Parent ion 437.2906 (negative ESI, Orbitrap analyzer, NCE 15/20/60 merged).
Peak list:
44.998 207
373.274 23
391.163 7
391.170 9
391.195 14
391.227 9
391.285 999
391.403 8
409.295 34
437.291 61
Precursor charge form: [M+HCOO]-. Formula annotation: C24H40O4. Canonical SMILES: CC(CCC(=O)O)C1CCC2C3C(O)CC4CC(O)CCC4(C)C3CCC12C. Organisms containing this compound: Homo sapiens.
